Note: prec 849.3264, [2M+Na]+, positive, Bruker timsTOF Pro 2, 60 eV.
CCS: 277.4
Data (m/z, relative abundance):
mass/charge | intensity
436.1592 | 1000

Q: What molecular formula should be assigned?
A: C18H22F3N5O3
Q: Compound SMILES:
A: COC1(c2nc(CC(F)(F)F)no2)CCN(C(=O)c2ccc(N(C)C)cn2)CC1
